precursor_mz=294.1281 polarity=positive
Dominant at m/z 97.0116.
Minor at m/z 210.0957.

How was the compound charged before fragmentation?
[M+H]+
Formula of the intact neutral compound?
C14H19N3O2S
Can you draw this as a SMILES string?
Cc1noc(C(NCc2cccs2)C2CCOCC2)n1
Known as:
[(3-methyl-1,2,4-oxadiazol-5-yl)(oxan-4-yl)methyl][(thiophen-2-yl)methyl]amine
Which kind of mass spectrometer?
Bruker timsTOF Pro 2
Collision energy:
stepped 20/40/60 eV
CCS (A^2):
164.6
